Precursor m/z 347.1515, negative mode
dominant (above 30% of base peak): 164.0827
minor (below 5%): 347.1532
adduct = [M-H]-
formula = C20H20N4O2
precursor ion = C20H19N4O2-
smiles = C(CNC(=O)c1cccnc1)NC(=O)NCc1ccc2ccccc2c1
instrument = Bruker timsTOF Pro 2
collision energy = 20 eV
ccs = 187.3
